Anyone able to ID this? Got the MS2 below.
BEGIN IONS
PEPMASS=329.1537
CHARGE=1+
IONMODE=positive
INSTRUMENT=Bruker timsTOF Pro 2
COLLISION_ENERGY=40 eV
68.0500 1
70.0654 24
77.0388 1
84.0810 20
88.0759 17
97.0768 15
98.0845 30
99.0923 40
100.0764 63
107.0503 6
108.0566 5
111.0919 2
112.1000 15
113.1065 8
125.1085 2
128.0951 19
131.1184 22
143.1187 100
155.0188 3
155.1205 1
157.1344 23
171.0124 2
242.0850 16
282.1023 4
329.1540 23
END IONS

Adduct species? [M+H]+
Which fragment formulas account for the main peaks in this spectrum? 143.1187 C7H15N2O+; 100.0764 C5H10NO+; 99.0923 C5H11N2+
Which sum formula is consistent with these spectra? C15H24N2O4S
Proposed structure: S(=O)(=O)(CCN1CCN(CCO)CC1)c1cccc(OC)c1
